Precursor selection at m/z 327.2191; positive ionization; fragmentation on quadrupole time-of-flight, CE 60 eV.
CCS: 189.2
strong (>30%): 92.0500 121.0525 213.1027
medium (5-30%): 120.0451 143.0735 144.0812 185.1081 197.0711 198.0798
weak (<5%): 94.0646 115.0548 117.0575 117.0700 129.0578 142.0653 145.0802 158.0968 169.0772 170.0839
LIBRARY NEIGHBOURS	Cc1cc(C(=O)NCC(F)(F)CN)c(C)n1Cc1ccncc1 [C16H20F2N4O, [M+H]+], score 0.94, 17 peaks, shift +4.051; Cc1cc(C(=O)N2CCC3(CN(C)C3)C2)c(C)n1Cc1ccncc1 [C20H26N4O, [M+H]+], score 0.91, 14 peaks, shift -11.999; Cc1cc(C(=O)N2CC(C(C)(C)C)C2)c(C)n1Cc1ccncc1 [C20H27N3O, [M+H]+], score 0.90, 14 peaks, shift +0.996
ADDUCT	[M+H]+
FORMULA	C19H26N4O
SMILES	Cc1cc(C(=O)N(C)C(CN)C2CC2)c(C)n1Cc1ccncc1
NAME	N-(2-amino-1-cyclopropylethyl)-N,2,5-trimethyl-1-[(pyridin-4-yl)methyl]-1H-pyrrole-3-carboxamide
